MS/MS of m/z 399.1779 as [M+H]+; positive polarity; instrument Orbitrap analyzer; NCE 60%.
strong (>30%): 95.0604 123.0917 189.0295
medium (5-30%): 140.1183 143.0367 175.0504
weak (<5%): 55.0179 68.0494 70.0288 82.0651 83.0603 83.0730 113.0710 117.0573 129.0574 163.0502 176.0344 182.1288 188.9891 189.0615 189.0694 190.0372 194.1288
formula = C19H22N6O4
fragments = 189.0295 C9H5N2O3+, 175.0504 C9H7N2O2+, 143.0367 C9H5NO+, 140.1183 C7H14N3+, 123.0917 C7H11N2+, 95.0604 C5H7N2+, 55.0179 C3H3O+
smiles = Cc1[nH]ncc1CCCNC(=O)CCNC(=O)c1cc2cccc([N+](=O)[O-])c2[nH]1
